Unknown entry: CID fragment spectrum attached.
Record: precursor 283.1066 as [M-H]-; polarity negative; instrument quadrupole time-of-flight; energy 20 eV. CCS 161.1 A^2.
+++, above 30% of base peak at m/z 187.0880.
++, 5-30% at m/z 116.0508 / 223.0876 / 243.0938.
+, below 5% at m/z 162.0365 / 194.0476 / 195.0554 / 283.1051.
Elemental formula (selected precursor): C14H14F3N2O-. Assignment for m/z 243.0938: C14H12FN2O-. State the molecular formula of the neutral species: C14H15F3N2O. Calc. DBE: 7. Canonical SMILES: CCN(CCC(F)(F)F)C(=O)c1cc2ccccc2[nH]1. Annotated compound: N-ethyl-N-(3,3,3-trifluoropropyl)-1H-indole-2-carboxamide.
